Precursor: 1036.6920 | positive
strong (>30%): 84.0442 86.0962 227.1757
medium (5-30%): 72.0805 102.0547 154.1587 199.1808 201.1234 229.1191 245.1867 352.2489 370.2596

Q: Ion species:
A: [M+H]+
Q: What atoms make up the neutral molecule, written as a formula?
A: C53H93N7O13
Q: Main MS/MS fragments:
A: 86.0962 C5H12N+; 72.0805 C4H10N+
Q: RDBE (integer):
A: 11
Q: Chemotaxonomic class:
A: Organic acids and derivatives > Peptidomimetics > Depsipeptides
Q: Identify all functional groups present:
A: carboxylic acid, lactone, lactam, long alkyl chain
Q: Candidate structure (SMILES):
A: CC(C)CCCCCCCCCC1CC(=O)NC(CCC(=O)O)C(=O)NC(CC(C)C)C(=O)NC(CC(C)C)C(=O)NC(C(C)C)C(=O)NC(CC(=O)O)C(=O)NC(CC(C)C)C(=O)NC(CC(C)C)C(=O)O1
Q: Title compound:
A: Surfactin
Q: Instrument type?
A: Orbitrap ID-X
Q: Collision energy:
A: merged NCE 20/30/60
